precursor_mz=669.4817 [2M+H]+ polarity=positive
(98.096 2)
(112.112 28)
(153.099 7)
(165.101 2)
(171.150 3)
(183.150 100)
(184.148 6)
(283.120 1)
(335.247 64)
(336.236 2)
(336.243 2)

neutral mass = 334.2369
formula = C18H30N4O2
name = 2-({[2-(1-methyl-1H-pyrazol-4-yl)oxolan-3-yl]methyl}amino)-1-(4-methylpiperidin-1-yl)propan-1-one
smiles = O1CCC(CNC(C)C(=O)N2CCC(C)CC2)C1c1cnn(C)c1
instrument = Bruker timsTOF Pro 2
collision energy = 20/40/60 eV combined
